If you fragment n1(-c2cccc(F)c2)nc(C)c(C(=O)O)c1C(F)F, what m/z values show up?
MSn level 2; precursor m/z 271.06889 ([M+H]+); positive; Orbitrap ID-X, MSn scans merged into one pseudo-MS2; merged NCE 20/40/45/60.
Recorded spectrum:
65.03849 / 0.10, 92.04939 / 0.04, 107.02906 / 0.04, 110.05992 / 0.22, 113.03943 / 0.09, 123.03520 / 0.06, 133.04470 / 0.20, 135.04774 / 0.06, 136.05562 / 0.05, 140.04937 / 0.04, 160.05563 / 0.10, 162.03488 / 0.04, 166.04627 / 0.06, 177.08222 / 0.21, 186.05871 / 0.05, 187.06654 / 0.73, 203.06142 / 0.47, 207.07272 / 0.23, 231.05615 / 0.07, 271.06860 / 1.00
